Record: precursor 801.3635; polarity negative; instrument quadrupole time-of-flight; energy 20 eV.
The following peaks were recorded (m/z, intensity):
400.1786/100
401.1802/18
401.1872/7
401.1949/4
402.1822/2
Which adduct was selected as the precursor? [2M-H]-. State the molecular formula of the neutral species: C23H23N5O2. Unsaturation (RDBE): 15.
